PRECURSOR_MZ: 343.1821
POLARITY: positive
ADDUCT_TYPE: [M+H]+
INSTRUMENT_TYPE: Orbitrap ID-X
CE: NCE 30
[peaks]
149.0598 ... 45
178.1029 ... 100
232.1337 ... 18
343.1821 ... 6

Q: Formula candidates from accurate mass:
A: C20H23FN2O2 (+1.4 ppm), C14H29Cl2FN4 (-1.5 ppm), C10H21F3N8O2 (+2.5 ppm), C12H27FN4O4S (+3.3 ppm), C23H22N2O (+4.7 ppm); 22 CHNOPSFCl formulas within 5 ppm
Q: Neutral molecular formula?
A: C20H23FN2O2
Q: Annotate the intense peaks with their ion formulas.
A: 232.1337 C14H18NO2+; 178.1029 C11H13FN+; 149.0598 C9H9O2+
Q: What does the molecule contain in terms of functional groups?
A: amide, methoxy, aniline nitrogen, benzene ring, piperidine, aryl fluoride
Q: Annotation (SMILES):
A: COCc1ccc(C(=O)NC2CCCN(c3ccccc3F)C2)cc1
